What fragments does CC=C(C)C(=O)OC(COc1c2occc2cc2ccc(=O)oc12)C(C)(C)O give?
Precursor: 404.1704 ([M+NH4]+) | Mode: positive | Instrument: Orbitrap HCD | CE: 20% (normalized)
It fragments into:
picco 269.0814 int. 100
picco 369.1339 int. 31
picco 167.1070 int. 26
picco 83.0491 int. 22
picco 241.0864 int. 18
picco 203.0343 int. 14
picco 287.0922 int. 11
picco 201.0186 int. 5
picco 199.0757 int. 3
picco 227.0708 int. 3
picco 55.0543 int. 2
